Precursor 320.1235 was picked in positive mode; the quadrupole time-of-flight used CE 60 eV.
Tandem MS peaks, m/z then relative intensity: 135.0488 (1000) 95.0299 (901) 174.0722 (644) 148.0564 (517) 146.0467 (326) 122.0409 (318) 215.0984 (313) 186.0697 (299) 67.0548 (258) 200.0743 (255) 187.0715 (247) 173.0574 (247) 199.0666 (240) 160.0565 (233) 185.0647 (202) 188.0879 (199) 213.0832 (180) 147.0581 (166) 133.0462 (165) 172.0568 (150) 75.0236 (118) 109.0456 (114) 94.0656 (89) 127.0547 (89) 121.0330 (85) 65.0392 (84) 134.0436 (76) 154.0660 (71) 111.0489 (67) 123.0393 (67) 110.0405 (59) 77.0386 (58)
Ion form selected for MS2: [M+H]+. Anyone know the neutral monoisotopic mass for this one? 319.1155. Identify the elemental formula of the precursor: C16H19FN3OS+. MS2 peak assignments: 215.0984 C13H12FN2+; 200.0743 C12H9FN2+; 199.0666 C12H8FN2+; 185.0647 C12H8FN+; 95.0299 C6H4F+. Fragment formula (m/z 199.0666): C12H8FN2+. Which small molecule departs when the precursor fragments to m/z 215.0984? C3H7NOS. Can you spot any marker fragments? 109.0456 = fluorobenzyl, 77.0386 = phenyl. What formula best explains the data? C16H18FN3OS. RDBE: 9. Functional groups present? amide, thioether, benzene ring, pyrazole, aryl fluoride. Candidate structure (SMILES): NC(=O)CCSCc1nn(-c2ccc(F)cc2)c2c1CCC2.
